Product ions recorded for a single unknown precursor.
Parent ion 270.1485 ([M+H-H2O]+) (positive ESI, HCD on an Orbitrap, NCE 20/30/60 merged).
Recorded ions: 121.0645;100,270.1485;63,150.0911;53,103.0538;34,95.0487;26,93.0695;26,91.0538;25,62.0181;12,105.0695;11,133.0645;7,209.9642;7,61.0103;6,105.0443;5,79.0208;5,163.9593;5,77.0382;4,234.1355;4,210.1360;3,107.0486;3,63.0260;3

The [M+H-H2O]+ assignment implies a neutral mass of 270.1485 + 17.0033 = 287.1518 Da.
Tolerance 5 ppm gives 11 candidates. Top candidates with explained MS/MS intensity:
C17H21NO3 -1.2 ppm, 85%
C12H22ClN5O +1.7 ppm, 78%
C11H22N5O2P +2.4 ppm, 87%
C10H18FN7O2 +4.1 ppm, 87%
Result: C17H21NO3 (-1.2 ppm, RDBE 8). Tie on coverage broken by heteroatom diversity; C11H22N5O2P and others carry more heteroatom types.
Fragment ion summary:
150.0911 C9H12NO+, loss of C8H8O
121.0645 C8H9O+, loss of C9H11NO
103.0538 C8H7+, loss of C9H13NO2
95.0487 C6H7O+, loss of C11H13NO
93.0695 C7H9+, loss of C10H11NO2
The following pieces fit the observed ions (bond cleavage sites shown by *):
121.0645 *CCc1ccc(O)cc1
103.0538 *CCc1ccc(*)cc1
93.0695 *Cc1ccc(*)cc1
So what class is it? Benzenoids > Benzene and substituted derivatives > Phenethylamines
Result: ritodrine | C17H21NO3 | CC(NCCc1ccc(O)cc1)C(O)c1ccc(O)cc1
